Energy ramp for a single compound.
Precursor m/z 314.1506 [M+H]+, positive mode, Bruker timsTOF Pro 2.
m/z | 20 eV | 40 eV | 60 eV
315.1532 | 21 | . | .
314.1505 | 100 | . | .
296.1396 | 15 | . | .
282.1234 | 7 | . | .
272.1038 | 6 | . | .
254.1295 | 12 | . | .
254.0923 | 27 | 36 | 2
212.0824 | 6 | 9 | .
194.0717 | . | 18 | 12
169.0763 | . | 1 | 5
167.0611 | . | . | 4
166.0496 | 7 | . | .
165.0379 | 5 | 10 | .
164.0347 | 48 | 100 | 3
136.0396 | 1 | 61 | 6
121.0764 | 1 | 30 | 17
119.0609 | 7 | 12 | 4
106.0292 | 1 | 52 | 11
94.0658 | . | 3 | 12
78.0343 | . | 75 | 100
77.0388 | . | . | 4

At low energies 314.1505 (C17H20N3O3+) dominates the spectrum; 78.0343 (C5H4N+) does so at high energies.
formula	C17H19N3O3
smiles	c1cc(C(=O)Nc2ccccc2NCCC)cnc1C(=O)OC
